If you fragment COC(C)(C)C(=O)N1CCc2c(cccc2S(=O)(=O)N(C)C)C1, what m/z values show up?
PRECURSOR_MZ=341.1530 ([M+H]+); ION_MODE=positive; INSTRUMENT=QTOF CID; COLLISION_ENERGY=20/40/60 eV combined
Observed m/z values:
strong (>30%): 309.128 [C15H21N2O3S+] 281.133 [C14H21N2O2S+] 239.086 [C11H15N2O2S+] 130.066 [C9H8N+]
medium (5-30%): 341.154 [C16H25N2O4S+] 241.101 [C11H17N2O2S+] 200.108 [C13H14NO+] 194.028 [C9H8NO2S+] 173.120 [C12H15N+] 146.061 129.058 [C9H7N+] 103.055 [C8H7+]
